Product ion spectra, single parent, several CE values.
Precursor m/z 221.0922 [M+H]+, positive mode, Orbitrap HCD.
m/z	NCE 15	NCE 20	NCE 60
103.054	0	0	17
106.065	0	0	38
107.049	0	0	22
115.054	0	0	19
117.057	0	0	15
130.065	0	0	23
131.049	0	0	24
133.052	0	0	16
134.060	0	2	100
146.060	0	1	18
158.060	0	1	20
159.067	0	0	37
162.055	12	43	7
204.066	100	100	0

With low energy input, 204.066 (C11H10NO3+) is the prominent product ion; with high energy input, 134.060 (C8H8NO+) is.
Q: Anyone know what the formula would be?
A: C11H12N2O3
Q: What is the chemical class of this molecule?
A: Organoheterocyclic compounds > Indoles and derivatives > Tryptamines and derivatives
Q: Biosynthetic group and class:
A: Amino acids and Peptides > Small peptides
Q: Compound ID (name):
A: 5-hydroxy-L-tryptophan
Q: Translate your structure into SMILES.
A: NC(Cc1c[nH]c2ccc(O)cc12)C(=O)O
Q: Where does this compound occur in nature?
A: Homo sapiens
